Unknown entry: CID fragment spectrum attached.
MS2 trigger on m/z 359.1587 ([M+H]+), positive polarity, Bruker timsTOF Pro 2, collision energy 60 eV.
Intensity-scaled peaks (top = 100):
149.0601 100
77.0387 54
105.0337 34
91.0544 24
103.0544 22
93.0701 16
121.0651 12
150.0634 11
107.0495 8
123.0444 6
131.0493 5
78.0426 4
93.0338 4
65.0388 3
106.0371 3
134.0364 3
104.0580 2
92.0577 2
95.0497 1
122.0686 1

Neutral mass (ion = [M+H]+): 359.1587 - 1.0073 = 358.1514 Da.
Taking C17H21F3N2O3 from the 73 candidates at 10 ppm (+2.8 ppm error, RDBE 7).
Proposed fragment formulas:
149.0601 C9H9O2+, loss of C8H13F3N2O
121.0651 C8H9O+, loss of C9H13F3N2O2
105.0337 C7H5O+, loss of C10H17F3N2O2
103.0544 C8H7+, loss of C9H15F3N2O3
93.0701 C7H9+, loss of C10H13F3N2O3
91.0544 C7H7+, loss of C10H15F3N2O3; benzyl/tropylium
77.0387 C6H5+, loss of C11H17F3N2O3; phenyl
So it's CC(=O)NC1CCC(C(F)(F)F)N(Cc2cccc3c2OCCO3)C1, which fits C17H21F3N2O3.
